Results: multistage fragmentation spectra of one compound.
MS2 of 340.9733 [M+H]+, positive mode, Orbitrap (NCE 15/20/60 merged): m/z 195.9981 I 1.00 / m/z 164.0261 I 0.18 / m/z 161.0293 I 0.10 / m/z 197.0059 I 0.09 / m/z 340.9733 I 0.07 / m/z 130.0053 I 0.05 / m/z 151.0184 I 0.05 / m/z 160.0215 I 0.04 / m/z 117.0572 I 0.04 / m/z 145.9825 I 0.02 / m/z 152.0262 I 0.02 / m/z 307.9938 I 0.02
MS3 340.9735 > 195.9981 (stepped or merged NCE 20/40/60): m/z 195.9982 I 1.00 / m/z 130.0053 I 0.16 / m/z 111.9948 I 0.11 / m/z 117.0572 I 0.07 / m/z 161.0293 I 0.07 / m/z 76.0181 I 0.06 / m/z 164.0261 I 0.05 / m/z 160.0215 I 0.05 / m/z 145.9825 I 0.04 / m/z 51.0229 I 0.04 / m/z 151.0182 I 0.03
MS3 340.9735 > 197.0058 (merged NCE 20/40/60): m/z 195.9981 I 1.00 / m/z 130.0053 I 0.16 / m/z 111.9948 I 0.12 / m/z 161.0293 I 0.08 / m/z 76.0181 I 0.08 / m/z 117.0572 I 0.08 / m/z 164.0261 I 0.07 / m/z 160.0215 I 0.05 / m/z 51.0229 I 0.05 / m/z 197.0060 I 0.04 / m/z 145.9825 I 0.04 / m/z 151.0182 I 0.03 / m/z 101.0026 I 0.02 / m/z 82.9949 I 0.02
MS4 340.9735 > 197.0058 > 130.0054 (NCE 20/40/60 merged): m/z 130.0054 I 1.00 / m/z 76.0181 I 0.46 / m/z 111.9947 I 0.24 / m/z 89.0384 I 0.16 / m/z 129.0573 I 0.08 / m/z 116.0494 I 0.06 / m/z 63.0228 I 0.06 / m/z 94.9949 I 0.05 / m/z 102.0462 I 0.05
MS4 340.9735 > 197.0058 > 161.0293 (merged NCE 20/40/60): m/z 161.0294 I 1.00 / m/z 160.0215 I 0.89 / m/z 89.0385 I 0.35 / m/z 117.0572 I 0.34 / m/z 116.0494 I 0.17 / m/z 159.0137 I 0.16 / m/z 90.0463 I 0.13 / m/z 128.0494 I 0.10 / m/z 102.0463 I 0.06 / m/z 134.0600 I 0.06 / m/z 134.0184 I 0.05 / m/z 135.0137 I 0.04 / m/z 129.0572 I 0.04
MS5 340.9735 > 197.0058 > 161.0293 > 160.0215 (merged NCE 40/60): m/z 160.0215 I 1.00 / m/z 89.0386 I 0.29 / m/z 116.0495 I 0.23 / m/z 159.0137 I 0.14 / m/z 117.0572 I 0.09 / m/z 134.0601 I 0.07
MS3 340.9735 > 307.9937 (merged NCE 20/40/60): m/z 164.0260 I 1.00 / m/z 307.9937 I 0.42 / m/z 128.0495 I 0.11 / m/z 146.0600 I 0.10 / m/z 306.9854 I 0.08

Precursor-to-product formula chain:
C14H11Cl2N2S2+ -(C5H4ClNS)-> C9H7ClNS+
C14H11Cl2N2S2+ -(C5H3ClNS)-> C9H8ClNS+ -(ClH)-> C9H7NS+ -(H)-> C9H6NS+
C14H11Cl2N2S2+ -(HS)-> C14H10Cl2N2S+
- Neutral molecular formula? C14H10Cl2N2S2
- Can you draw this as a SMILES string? Clc1ccc(SCC#CCSc2ccc(Cl)cn2)nc1
